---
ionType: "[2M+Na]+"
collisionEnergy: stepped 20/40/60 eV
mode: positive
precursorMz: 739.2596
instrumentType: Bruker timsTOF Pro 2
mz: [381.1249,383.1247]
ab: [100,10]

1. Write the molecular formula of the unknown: C19H22N2O3S
